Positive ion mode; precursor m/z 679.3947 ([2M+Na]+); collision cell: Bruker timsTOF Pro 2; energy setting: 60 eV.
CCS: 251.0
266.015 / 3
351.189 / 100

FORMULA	C17H24N6O
PRECURSOR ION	C34H48N12NaO2+
FRAGMENTS	351.189 C17H24N6NaO+
SMILES	CCNC(=O)C1CCCN(c2ccc(-n3nc(C)cc3C)nn2)C1
NAME	1-[6-(3,5-dimethyl-1H-pyrazol-1-yl)pyridazin-3-yl]-N-ethylpiperidine-3-carboxamide
